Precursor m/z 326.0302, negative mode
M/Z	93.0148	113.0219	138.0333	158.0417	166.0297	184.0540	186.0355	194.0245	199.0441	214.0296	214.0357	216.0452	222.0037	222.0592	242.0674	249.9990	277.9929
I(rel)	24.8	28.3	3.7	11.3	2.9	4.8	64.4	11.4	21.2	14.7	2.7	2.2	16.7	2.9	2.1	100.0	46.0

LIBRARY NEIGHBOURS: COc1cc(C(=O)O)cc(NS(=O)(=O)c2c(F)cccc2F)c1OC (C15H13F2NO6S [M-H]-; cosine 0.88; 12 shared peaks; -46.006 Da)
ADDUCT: [M-H]-
FORMULA: C14H11F2NO4S
SMILES: O=S(=O)(Nc1ccc2c(c1)OCCO2)c1c(F)cccc1F
INSTRUMENT: Bruker timsTOF Pro 2
COLLISION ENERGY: 40 eV
CCS: 168.7
